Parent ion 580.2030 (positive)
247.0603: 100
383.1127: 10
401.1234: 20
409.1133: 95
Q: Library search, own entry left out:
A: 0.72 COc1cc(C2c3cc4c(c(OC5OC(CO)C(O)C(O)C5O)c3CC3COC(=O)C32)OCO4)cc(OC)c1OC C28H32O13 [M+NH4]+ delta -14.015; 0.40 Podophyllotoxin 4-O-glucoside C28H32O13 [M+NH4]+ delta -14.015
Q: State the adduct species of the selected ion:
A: [M+NH4]+
Q: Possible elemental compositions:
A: C27H30O13 (+0.9 ppm), C20H36ClFN4O7S2 (-1.1 ppm), C15H33F3N6O9S2 (-1.9 ppm), C15H31ClF4N8O6S (-3.6 ppm), C29H24F2N4O6 (+5.0 ppm); 342 CHNOPSFCl formulas within 5 ppm
Q: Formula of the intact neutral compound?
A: C27H30O13
Q: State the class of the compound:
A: Lignans, neolignans and related compounds > Lignan glycosides
Q: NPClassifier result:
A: Shikimates and Phenylpropanoids / Lignans / Arylnaphthalene and aryltetralin lignans
Q: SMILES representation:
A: COc1cc(C2c3cc4c(c(OC5OC(CO)C(O)C(O)C5O)c3CC3COC(=O)C32)OCO4)cc(OC)c1O
Q: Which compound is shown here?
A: alpha-peltatin-beta-D-glucoside
Q: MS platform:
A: Orbitrap ID-X
Q: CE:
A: NCE 15
